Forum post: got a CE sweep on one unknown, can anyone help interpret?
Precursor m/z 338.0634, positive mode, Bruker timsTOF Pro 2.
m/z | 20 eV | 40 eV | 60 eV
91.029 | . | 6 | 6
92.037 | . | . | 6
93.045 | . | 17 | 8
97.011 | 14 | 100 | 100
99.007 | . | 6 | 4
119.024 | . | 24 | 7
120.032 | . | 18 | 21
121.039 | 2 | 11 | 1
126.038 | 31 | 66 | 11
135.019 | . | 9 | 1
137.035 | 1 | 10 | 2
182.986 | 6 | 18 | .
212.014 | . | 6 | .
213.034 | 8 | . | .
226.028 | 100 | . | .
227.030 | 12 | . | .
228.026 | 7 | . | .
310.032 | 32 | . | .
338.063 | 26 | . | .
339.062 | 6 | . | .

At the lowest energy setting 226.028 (C8H8N3O3S+) is the base peak; at the highest, 97.011 (C5H5S+) is.
Q: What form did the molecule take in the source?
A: [M+H]+
Q: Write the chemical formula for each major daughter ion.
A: 310.032 C12H12N3O3S2+, 226.028 C8H8N3O3S+, 182.986 C6H3N2O3S+, 126.038 C6H8NS+, 121.039 C6H5N2O+, 120.032 C6H4N2O+, 119.024 C6H3N2O+, 97.011 C5H5S+
Q: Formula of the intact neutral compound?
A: C14H15N3O3S2
Q: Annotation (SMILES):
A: n1cc(S(=O)(=O)N(C)Cc2ccsc2)cc2c(CC)noc12
Q: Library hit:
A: 3-ethyl-N-methyl-N-[(thiophen-3-yl)methyl]-[1,2]oxazolo[5,4-b]pyridine-5-sulfonamide
